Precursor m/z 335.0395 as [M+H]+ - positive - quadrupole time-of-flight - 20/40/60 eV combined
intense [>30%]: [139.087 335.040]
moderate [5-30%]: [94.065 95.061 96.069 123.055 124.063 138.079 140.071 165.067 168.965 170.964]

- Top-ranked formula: C15H15BrN2O2
- SMILES: Cc1cc(=O)n(C)cc1NC(=O)Cc1ccccc1Br
